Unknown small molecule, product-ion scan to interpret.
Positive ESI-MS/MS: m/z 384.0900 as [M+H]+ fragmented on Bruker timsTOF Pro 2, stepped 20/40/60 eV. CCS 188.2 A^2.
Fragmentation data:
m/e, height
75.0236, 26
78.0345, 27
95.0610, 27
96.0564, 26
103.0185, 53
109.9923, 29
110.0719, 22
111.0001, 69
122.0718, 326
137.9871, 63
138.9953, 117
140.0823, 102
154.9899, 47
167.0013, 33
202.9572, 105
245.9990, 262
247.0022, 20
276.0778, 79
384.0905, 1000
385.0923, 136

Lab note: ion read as [M+H]+, so M = 384.0900 - 1.0073 = 383.0827 Da.
Accurate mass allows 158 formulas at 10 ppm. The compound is C15H18ClN5O3S (+2.2 ppm, 9 rings plus double bonds).
Identify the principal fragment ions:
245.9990 C9H9ClNO3S+, loss of C6H10N4
202.9572 C7H4ClO3S+, loss of C8H15N5
138.9953 C7H4ClO+, loss of C8H15N5O2S
122.0718 C6H8N3+, loss of C9H11ClN2O3S
111.0001 C6H4Cl+, loss of C9H15N5O3S
103.0185 C7H3O+, loss of C8H16ClN5O2S
Substructures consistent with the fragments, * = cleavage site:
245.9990 *C(=O)c1ccc(Cl)c(S(=O)(=O)N(C)C)c1
202.9572 *C(=O)c1ccc(Cl)c(S(*)(=O)=O)c1
138.9953 *C(=O)c1ccc(Cl)c(*)c1
122.0718 *C1CCc2ncnn2C1
This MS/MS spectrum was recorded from CN(C)S(=O)(=O)c1cc(C(=O)NC2CCc3ncnn3C2)ccc1Cl, which has the formula C15H18ClN5O3S.
